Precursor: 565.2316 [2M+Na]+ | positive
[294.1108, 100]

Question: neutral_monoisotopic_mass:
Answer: 271.1208
Question: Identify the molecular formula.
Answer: C16H17NO3
Question: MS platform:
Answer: Bruker timsTOF Pro 2
Question: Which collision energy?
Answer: stepped 20/40/60 eV
Question: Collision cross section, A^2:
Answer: 238.6
